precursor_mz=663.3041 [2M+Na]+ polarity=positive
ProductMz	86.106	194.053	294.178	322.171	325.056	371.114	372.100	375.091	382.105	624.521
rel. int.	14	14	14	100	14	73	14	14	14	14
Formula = C17H24N2O2S
Instrument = Bruker timsTOF Pro 2
Collision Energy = 40 eV
Ccs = 245.2
